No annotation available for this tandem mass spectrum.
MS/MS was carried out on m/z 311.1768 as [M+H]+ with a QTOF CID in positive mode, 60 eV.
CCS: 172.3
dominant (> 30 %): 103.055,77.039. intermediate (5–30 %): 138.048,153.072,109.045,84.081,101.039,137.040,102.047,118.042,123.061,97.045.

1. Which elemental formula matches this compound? C16H23FN2O3
2. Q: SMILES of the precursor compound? COc1cccc(F)c1C(C)NC(=O)N1CCC(OC)CC1
